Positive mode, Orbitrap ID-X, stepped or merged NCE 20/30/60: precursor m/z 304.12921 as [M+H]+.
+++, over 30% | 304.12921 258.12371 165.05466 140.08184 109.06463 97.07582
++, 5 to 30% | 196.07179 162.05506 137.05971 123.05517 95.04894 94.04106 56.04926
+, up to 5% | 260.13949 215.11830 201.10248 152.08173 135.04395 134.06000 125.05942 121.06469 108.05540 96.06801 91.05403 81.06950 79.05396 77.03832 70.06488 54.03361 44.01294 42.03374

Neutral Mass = 303.1219
Precursor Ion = C15H18N3O4+
Neutral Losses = CH2O2 (formic acid (or H2O + CO)) to 258.12371
Formula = C15H17N3O4
Smiles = COc1ccc(C(NC(=O)c2cc(C)nn2C)C(=O)O)cc1
